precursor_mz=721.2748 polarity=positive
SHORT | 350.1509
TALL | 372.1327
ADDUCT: [2M+Na]+
FORMULA: C20H19N3O3
FRAGMENTS: 372.1327 C20H19N3NaO3+
INSTRUMENT: Bruker timsTOF Pro 2
COLLISION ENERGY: 20 eV
CCS: 273.9
